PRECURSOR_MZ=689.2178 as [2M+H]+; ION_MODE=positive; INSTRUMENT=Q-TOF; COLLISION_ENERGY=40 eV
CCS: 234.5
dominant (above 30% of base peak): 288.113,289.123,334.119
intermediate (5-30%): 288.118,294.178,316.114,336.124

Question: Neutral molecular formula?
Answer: C17H17ClN4O2
